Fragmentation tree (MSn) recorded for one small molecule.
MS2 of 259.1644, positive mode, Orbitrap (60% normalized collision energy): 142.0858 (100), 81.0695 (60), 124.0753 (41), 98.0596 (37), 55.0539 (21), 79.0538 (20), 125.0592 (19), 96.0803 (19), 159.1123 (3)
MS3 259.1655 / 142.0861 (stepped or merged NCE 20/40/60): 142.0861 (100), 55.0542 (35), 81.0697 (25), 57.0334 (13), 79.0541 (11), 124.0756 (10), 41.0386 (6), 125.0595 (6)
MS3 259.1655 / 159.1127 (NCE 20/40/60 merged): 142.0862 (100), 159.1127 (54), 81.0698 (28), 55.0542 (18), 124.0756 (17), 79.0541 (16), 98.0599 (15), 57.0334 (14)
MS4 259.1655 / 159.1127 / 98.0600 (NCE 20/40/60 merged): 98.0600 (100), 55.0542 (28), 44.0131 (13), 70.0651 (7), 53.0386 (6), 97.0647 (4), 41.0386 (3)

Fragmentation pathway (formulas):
C12H23N2O4+, minus C5H11NO2 gives C7H12NO2+
C12H23N2O4+, minus C5H8O2 gives C7H15N2O2+, minus C2H7NO gives C5H8NO+
{"adduct": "[M+H]+", "formula": "C12H22N2O4", "smiles": "CC(C)(C)OC(=O)NC(CO)CC1CCNC1=O"}
